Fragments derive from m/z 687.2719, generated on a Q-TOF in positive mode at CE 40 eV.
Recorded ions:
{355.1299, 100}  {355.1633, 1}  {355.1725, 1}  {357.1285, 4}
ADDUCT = [2M+Na]+
NEUTRAL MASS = 332.1404
FORMULA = C17H21ClN4O
FRAGMENTS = 355.1299 C17H21ClN4NaO+
RDBE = 9
